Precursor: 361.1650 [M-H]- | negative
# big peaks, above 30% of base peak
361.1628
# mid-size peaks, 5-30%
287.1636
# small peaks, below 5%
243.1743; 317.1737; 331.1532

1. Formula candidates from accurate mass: C14H27N4O5P (+1.0 ppm), C18H28F2O3S (-1.2 ppm), C20H26O6 (-1.8 ppm), C17H18N10 (+1.9 ppm), C9H28ClN8O3P (+3.4 ppm); 32 CHNOPSFCl formulas within 5 ppm
2. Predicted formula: C20H26O6
3. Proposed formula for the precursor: C20H25O6-
4. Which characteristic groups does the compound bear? lactone, alcohol
5. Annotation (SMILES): CC1CCC23COC(=O)C2=CC(O)CC3C1(C)CCC1=CC(O)OC1=O
6. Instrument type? Orbitrap ID-X
7. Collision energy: NCE 20
